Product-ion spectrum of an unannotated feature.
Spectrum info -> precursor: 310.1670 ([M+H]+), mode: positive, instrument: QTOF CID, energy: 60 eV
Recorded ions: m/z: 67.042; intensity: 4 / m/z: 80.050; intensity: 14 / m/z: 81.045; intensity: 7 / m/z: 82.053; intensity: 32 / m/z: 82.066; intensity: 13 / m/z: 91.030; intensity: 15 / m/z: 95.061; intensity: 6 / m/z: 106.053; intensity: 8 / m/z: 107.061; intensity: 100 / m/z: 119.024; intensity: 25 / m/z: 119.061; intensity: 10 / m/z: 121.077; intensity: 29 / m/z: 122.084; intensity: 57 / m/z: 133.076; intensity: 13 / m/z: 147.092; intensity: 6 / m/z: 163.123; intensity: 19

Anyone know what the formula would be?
C17H19N5O
Structure, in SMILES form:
CC1(C)CN(C(=O)c2ccc(C#N)[nH]2)C1c1nccn1C1CC1
